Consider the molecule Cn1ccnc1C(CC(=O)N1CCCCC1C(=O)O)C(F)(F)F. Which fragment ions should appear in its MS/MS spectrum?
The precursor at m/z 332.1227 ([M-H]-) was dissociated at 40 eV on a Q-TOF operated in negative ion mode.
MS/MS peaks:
{128.072, 100}, {164.039, 2}, {183.037, 2}, {228.114, 6}, {248.121, 5}
CCS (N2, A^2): 168.8
